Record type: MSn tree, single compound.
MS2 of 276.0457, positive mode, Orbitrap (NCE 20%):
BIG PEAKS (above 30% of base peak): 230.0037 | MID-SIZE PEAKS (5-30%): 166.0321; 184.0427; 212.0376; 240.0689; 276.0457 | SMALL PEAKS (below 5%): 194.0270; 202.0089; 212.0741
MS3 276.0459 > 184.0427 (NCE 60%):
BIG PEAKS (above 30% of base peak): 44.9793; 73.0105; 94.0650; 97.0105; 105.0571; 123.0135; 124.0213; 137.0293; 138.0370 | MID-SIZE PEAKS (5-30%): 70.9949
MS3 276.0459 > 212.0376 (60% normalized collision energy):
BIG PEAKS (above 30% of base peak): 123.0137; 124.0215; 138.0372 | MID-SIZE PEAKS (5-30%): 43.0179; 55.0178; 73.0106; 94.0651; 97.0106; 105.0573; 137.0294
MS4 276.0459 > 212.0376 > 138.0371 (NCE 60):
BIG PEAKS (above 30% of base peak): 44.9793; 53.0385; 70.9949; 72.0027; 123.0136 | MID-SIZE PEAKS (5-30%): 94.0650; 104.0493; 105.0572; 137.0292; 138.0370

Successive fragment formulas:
C11H15ClNO3S+ -(C3H5ClO)-> C8H10NO2S+
C11H15ClNO3S+ -(C2H5Cl)-> C9H10NO3S+ -(C2H2O3)-> C7H8NS+
{"adduct": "[M+H]+", "formula": "C11H14ClNO3S", "smiles": "CCOC(=O)C(=C(O)C(C)Cl)c1nc(C)cs1"}
